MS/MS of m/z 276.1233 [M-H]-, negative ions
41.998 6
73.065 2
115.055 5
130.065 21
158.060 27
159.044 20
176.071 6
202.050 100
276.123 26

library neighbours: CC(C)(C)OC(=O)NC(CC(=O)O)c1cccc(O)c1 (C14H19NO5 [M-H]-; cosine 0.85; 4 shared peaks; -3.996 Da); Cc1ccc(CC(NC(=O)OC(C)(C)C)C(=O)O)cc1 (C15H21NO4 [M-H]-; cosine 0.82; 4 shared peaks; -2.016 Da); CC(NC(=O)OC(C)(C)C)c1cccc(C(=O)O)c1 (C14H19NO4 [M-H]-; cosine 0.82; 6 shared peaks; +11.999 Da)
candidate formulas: C10H20ClN5O2 (+0.1 ppm), C9H20N5O3P (+0.7 ppm), C16H20FNS (+1.9 ppm), C8H16FN7O3 (+2.6 ppm), C15H19NO4 (-3.0 ppm); 8 CHNOPSFCl formulas within 5 ppm
formula: C15H19NO4
diagnostic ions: 41.998 = cyanate
class: Organoheterocyclic compounds / Tetrahydroisoquinolines
smiles: CC(C)(C)OC(=O)N1Cc2ccccc2CC1C(=O)O
name: Boc-D-Tic-OH
instrument: Orbitrap ID-X
collision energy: 20% (normalized)
